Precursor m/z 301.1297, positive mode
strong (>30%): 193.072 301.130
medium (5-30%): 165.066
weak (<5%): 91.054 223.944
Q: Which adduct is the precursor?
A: [M+H]+
Q: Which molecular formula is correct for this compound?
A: C15H16N4O3
Q: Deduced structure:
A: O(C)c1nc(OC)nc2n[nH]c(COCc3ccccc3)c12
Q: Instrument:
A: Orbitrap ID-X
Q: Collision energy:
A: NCE 20
